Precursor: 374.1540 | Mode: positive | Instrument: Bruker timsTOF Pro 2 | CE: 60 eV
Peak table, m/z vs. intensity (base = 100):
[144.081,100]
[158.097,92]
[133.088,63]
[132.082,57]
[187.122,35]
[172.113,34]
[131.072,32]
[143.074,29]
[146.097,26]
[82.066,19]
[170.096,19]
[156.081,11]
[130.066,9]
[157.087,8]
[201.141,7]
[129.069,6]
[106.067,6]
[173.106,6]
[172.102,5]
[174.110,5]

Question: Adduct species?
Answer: [M+H]+
Question: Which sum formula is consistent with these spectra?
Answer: C19H23N3O3S
Question: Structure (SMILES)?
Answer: COc1ccc(S(=O)(=O)N2c3ccc(C)cc3C3CN(C)CCC32)cn1
